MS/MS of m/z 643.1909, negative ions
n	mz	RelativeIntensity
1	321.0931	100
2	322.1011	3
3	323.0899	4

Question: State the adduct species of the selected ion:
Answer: [2M-H]-
Question: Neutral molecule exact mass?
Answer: 322.0997
Question: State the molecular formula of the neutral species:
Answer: C15H16ClFN4O
Question: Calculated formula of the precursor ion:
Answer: C30H31Cl2F2N8O2-
Question: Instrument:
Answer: Bruker timsTOF Pro 2
Question: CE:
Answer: 20 eV
Question: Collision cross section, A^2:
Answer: 236.5
